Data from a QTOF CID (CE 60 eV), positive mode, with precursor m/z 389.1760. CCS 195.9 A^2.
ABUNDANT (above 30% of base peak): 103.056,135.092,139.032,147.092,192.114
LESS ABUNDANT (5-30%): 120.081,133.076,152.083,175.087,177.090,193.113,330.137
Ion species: [M+H]+
Candidate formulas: C16H31Cl2FN2O3 (-2.2 ppm), C20H25ClN4O2 (+5.5 ppm), C14H26F2N2O8 (+7.7 ppm); 108 CHNOPSFCl formulas within 10 ppm
Formula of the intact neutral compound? C20H25ClN4O2
Exercise: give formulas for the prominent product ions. 192.114 C10H14N3O+; 147.092 C9H11N2+; 139.032 C8H8Cl+; 135.092 C8H11N2+; 103.056 C8H7+
Lost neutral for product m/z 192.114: C10H12ClNO
Anyone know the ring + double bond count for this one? 10
Structure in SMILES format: CC(NC(=O)Cn1cnc2c1CCNC21CCOCC1)c1ccc(Cl)cc1
